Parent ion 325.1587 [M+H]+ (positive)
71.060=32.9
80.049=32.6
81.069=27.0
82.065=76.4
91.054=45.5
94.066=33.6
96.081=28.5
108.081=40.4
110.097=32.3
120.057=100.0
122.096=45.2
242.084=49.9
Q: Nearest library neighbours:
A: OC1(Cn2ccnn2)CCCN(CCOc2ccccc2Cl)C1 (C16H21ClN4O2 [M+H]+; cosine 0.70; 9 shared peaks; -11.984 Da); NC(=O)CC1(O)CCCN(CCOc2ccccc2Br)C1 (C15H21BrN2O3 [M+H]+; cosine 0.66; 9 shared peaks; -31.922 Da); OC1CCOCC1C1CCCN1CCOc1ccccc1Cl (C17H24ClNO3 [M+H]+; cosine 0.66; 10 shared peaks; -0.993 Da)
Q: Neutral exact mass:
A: 324.1508
Q: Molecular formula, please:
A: C16H24N2O3S
Q: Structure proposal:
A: CS(=O)(=O)c1cccc(OCCN2CCCC3CNCC32)c1
Q: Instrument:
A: Bruker timsTOF Pro 2
Q: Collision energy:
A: 60 eV
Q: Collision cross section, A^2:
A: 170.9
